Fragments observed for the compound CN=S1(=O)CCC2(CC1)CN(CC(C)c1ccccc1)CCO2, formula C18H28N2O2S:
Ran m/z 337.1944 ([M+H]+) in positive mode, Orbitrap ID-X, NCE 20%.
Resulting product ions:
m/z|relative abundance|label
74.0600|23|C3H8NO+
91.0543|55|C7H7+
110.0965|24|C7H12N+
119.0855|53|C9H11+
126.0914|59|C7H12NO+
140.1071|22|C8H14NO+
148.1121|27|C10H14N+
154.1227|211|C9H16NO+
162.1278|23|C11H16N+
258.1855|329|C17H24NO+
306.1525|27|C17H24NO2S+
337.1944|1000|C18H29N2O2S+
